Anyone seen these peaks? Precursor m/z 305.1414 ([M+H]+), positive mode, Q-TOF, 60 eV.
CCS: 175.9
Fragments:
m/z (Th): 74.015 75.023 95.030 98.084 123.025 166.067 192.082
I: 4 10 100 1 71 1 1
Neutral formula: C15H17FN4O2
Any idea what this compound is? 1-(3-fluorobenzoyl)-4-[(3-methyl-1,2,4-oxadiazol-5-yl)methyl]piperazine
Top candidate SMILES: c1ccc(F)cc1C(=O)N1CCN(Cc2nc(C)no2)CC1
